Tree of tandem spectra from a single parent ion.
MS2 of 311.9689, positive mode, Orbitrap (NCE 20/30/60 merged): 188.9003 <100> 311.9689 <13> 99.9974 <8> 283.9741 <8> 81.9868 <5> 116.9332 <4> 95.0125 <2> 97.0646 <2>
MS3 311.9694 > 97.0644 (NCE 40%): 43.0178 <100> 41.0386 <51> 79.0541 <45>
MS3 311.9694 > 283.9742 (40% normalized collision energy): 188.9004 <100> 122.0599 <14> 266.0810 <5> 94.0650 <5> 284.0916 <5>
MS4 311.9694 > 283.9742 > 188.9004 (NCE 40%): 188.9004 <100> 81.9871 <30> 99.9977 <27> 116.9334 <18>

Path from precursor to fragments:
C12H11BrNO2S+ -(C6H2BrNOS)-> C6H9O+
C12H11BrNO2S+ -(CO)-> C11H11BrNOS+ -(C6H9N)-> C5H2BrOS+
Precursor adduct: [M+H-H2O]+
What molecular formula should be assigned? C12H12BrNO3S
Canonical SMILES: c1ccc(C(C)(O)CNC(=O)c2cc(Br)cs2)o1
